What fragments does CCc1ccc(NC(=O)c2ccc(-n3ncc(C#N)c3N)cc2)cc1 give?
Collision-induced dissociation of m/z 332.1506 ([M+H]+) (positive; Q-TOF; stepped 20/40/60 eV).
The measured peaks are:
332.1512 = 100%, 211.0619 = 83%, 185.0824 = 5%, 184.0507 = 4%, 183.0671 = 18%, 182.0594 = 5%, 158.0713 = 3%, 156.0566 = 42%, 155.0574 = 6%, 141.0463 = 3%, 131.0616 = 2%, 129.0458 = 18%, 128.0500 = 3%, 120.0813 = 5%, 118.0531 = 12%, 117.0455 = 4%, 102.0349 = 3%, 93.0701 = 2%, 90.0346 = 4%, 77.0390 = 2%
Collision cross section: 191.7
